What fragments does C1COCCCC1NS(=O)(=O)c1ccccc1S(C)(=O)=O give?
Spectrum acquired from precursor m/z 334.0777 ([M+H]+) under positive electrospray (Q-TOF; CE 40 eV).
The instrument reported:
add_peak(69.070, 4) (C5H9+)
add_peak(71.087, 3) (C5H11+)
add_peak(77.040, 5) (C6H5+)
add_peak(79.055, 39) (C6H7+)
add_peak(81.034, 6) (C5H5O+)
add_peak(81.071, 100) (C6H9+)
add_peak(97.012, 3)
add_peak(99.079, 6) (C6H11O+)
add_peak(109.029, 57)
add_peak(111.028, 3)
add_peak(125.006, 3) (C6H5OS+)
add_peak(126.012, 2) (C6H6OS+)
add_peak(133.065, 10)
add_peak(218.979, 40) (C7H7O4S2+)
add_peak(219.976, 2)
CCS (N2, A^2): 166.3
